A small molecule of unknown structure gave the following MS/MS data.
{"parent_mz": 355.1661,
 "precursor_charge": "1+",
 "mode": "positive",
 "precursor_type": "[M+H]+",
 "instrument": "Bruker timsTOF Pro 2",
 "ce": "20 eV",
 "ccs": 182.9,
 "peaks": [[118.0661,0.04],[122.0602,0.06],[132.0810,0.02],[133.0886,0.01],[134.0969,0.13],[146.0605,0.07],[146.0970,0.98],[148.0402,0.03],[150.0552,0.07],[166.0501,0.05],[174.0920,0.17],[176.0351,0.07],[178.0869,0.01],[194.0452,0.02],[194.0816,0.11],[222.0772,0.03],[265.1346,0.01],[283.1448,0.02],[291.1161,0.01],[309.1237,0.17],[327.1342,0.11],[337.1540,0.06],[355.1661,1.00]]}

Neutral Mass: 354.1580
Precursor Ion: C20H23N2O4+
Fragments: 309.1237 C18H17N2O3+; 194.0816 C10H12NO3+; 174.0920 C11H12NO+; 146.0970 C10H12N+; 134.0969 C9H12N+
Neutral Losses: C2H6O (ethanol) to 309.1237
Formula: C20H22N2O4
Rdbe: 11
Groups: amide, carbamate, benzene ring
Smiles: C(Oc1cccc(NC(=O)OCC)c1)C(=O)N1CCCc2ccccc21
